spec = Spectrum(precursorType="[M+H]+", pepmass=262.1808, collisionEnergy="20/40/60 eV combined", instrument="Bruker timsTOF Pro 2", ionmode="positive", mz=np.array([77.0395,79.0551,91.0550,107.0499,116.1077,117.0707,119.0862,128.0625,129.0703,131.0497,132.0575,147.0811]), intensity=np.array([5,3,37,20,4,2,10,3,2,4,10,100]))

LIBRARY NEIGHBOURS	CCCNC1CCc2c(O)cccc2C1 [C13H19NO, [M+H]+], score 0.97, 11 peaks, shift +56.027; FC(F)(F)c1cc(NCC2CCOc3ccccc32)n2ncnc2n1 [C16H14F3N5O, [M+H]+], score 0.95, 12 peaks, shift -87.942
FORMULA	C16H23NO2
FRAGMENTS	147.0811 C10H11O+, 132.0575 C9H8O+, 131.0497 C9H7O+, 119.0862 C9H11+, 116.1077 C6H14NO+, 107.0499 C7H7O+, 91.0550 C7H7+, 77.0395 C6H5+
DIAGNOSTIC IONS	91.0550 = benzyl/tropylium, 77.0395 = phenyl
SMILES	OC1CCC(NC2CCCOc3ccccc32)CC1
